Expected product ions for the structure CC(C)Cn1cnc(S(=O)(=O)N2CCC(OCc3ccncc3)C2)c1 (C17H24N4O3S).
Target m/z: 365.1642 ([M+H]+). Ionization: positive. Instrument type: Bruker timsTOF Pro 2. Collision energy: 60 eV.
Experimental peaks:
ProductMz	intensity	Annotation
108.0453	1.00	C6H6NO+
92.0505	0.54	C6H6N+
93.0580	0.50	C6H7N+
109.0535	0.36
187.0543	0.34
130.9916	0.30	C3H3N2O2S+
80.0507	0.29	C5H6N+
110.0610	0.25	C6H8NO+
114.9968	0.14	C3H3N2OS+
87.0021	0.13	C2H3N2S+
133.0766	0.09	C8H9N2+
68.0510	0.08	C4H6N+
160.0880	0.07
96.0822	0.07	C6H10N+
159.0926	0.06	C10H11N2+
177.1031	0.06	C10H13N2O+
136.0881	0.05
86.0617	0.05	C4H8NO+
123.0934	0.05	C7H11N2+
70.0671	0.05	C4H8N+
